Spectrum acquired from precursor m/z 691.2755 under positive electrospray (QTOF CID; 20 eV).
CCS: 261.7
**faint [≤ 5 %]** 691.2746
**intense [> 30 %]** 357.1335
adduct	[2M+Na]+
formula	C19H18N4O2
